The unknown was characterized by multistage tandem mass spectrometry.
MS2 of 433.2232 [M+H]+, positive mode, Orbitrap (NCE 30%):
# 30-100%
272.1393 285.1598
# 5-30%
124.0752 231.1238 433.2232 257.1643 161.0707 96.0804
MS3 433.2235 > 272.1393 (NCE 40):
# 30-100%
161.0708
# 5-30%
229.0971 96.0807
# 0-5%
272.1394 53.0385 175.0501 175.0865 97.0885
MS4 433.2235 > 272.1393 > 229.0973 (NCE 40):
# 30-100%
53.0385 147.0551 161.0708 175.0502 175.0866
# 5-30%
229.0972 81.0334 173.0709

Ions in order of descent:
C25H29N4O3+ -(C10H11NO)-> C15H18N3O2+ -(C2H5N)-> C13H13N2O2+
{"formula": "C25H28N4O3", "smiles": "COc1ccc(-c2noc(C3CCN(CC(=O)Nc4ccc5c(c4)CCC5)CC3)n2)cc1"}
